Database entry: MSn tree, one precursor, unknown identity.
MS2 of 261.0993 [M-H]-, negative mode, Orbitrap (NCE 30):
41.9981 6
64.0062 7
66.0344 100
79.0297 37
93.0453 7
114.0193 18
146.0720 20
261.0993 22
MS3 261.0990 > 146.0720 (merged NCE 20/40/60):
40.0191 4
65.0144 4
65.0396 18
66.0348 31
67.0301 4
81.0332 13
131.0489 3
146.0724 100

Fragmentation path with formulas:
C12H13N4O3- -(C4H5NO3)-> C8H8N3-
1. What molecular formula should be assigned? C12H14N4O3
2. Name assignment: (2R)-2-{[1-methyl-5-(1H-pyrrol-1-yl)-1H-pyrazol-4-yl]formamido}propanoic acid
3. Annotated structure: CC(NC(=O)c1cnn(C)c1-n1cccc1)C(=O)O
